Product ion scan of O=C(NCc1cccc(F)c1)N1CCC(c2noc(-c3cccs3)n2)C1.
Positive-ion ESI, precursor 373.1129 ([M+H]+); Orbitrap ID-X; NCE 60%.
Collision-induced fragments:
#1 moz=85.0102 | ab=3 | assignment=C4H5S+
#2 moz=95.0600 | ab=6 | assignment=C5H7N2+
#3 moz=109.0445 | ab=6 | assignment=C7H6F+
#4 moz=110.0056 | ab=2
#5 moz=110.0346 | ab=8
#6 moz=110.9895 | ab=100
#7 moz=146.0837 | ab=2 | assignment=C9H10N2+
#8 moz=176.0277 | ab=6 | assignment=C8H6N3S+
